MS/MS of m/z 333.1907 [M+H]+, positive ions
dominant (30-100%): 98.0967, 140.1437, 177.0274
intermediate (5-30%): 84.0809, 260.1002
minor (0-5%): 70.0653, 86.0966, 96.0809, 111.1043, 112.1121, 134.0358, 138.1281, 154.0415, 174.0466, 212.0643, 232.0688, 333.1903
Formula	C15H23F3N4O
Fragments	177.0274 C6H4F3N2O+; 140.1437 C9H18N+; 98.0967 C6H12N+
Diagnostic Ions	84.0809 = tetrahydropyridinium (piperidine type)
Smiles	CCCCN1CCC(NC(=O)c2cn(C)nc2C(F)(F)F)CC1
Instrument	Bruker timsTOF Pro 2
Collision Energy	40 eV
Ccs	176.4
